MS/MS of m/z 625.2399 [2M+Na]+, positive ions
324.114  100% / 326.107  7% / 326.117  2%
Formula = C16H19N3OS
Fragments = 324.114 C16H19N3NaOS+
Instrument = Bruker timsTOF Pro 2
Collision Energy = 40 eV
Ccs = 258.7
